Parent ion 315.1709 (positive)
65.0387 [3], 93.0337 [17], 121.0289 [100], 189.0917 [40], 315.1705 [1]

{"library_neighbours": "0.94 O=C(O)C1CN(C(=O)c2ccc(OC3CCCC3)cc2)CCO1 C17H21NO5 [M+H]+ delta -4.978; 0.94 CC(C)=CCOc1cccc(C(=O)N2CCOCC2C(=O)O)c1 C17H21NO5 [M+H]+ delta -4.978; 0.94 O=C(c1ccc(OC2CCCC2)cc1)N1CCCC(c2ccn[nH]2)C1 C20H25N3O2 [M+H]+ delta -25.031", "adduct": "[M+H]+", "neutral_mass": "314.1630", "formula": "C18H22N2O3", "smiles": "Cc1cc(CN(C)C(=O)c2ccc(OC3CCCC3)cc2)no1", "instrument": "Bruker timsTOF Pro 2", "collision_energy": "20/40/60 eV combined", "ccs": "181.2"}
